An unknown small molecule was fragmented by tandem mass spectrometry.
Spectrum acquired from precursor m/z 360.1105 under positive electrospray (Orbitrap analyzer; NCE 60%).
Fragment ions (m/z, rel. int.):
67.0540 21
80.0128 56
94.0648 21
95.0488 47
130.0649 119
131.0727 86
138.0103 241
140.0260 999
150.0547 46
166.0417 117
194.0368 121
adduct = [M+H]+
formula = C18H18ClN3O3
groups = amide; lactam; benzene ring; aryl chloride
name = N-[1-(2-chlorophenyl)-2-oxopyrrolidin-3-yl]-4,5,6,7-tetrahydro-2,1-benzoxazole-3-carboxamide
smiles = O=C(NC1CCN(c2ccccc2Cl)C1=O)c1onc2c1CCCC2
